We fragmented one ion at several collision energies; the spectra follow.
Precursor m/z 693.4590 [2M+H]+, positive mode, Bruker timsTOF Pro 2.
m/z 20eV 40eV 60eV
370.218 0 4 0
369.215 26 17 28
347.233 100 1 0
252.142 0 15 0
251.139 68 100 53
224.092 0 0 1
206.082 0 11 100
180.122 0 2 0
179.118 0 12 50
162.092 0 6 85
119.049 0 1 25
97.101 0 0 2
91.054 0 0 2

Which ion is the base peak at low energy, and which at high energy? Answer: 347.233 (C20H31N2O3+) and 206.082 (C11H12NO3+), respectively.
Fragments	347.233 C20H31N2O3+, 251.139 C13H19N2O3+, 206.082 C11H12NO3+, 179.118 C10H15N2O+, 162.092 C10H12NO+, 119.049 C8H7O+
Formula	C20H30N2O3
Smiles	CN(C)C(=O)c1cccc(CNC(=O)C(C)OC2CCCCCC2)c1
